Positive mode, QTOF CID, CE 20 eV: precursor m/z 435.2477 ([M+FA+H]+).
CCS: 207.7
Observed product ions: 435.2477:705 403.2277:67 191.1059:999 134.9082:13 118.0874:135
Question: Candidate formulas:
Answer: C20H34F2N2OS (-2.7 ppm), C22H32N2O4 (-3.3 ppm), C15H34F2N4O3S (+7.7 ppm), C11H33FN10S2 (+8.8 ppm), C26H29FN2 (+8.9 ppm); 47 CHNOPSFCl formulas within 10 ppm
Question: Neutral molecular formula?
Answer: C22H32N2O4
Question: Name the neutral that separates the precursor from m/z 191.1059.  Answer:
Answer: C11H20N2O4
Question: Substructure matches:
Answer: amide, tertiary amine, benzene ring, piperidine, morpholine
Question: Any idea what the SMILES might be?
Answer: CCOc1cc2c(cc1CN1CCC(C(=O)N3CCOCC3)CC1)OC(C)C2
